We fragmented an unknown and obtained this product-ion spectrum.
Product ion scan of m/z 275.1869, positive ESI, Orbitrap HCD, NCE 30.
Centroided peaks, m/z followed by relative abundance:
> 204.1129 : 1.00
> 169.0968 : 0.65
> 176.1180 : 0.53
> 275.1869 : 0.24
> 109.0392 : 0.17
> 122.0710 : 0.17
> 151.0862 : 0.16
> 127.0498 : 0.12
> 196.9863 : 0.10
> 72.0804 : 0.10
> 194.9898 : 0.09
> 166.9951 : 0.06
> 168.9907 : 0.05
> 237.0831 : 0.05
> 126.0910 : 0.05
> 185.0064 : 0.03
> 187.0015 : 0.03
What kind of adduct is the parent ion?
[M+H]+
Suggest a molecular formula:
C15H22N4O
Molecular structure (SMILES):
Cc1ccnc(N2CCC(C(=O)N3CCCC3)CC2)n1
